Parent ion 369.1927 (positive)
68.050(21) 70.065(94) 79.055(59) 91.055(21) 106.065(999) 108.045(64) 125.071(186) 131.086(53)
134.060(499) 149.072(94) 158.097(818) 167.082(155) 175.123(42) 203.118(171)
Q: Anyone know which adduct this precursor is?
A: [M+H]+
Q: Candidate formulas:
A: C17H33FO3S2 (-0.2 ppm), C20H24N4O3 (+1.6 ppm), C8H24F4N10S (+3.3 ppm); 59 CHNOPSFCl formulas within 10 ppm
Q: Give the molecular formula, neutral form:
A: C20H24N4O3
Q: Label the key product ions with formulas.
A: 158.097 C11H12N+, 134.060 C8H8NO+, 106.065 C7H8N+
Q: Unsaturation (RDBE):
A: 11
Q: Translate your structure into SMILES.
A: CC(=O)NCc1cc(OC2CCN(C(C(N)=O)c3ccccc3)C2)ccn1
Q: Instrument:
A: Bruker timsTOF Pro 2
Q: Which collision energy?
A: 40 eV
Q: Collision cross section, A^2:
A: 187.3
